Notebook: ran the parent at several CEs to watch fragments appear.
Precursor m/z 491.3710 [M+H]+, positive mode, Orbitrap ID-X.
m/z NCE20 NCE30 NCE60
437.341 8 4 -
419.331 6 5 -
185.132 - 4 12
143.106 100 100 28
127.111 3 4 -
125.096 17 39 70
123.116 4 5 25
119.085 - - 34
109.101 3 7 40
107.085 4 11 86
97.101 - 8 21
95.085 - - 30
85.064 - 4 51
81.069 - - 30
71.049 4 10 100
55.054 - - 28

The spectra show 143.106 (C8H15O2+) as the strongest signal at low energy, with 71.049 (C4H7O+) taking its place at high energy.
Q: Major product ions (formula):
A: 185.132 C14H17+, 143.106 C8H15O2+, 125.096 C8H13O+, 123.116 C9H15+, 119.085 C9H11+, 109.101 C8H13+, 107.085 C8H11+, 97.101 C7H13+
Q: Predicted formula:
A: C30H50O5
Q: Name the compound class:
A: Prenol lipids / Terpene glycosides
Q: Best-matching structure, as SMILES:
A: CC(C)(O)C1CCC(C)(C2C(O)CC3(C)C4CC(O)C5C(C)(C)C(O)CCC56CC46CCC23C)O1
Q: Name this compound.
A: Cycloastragenol
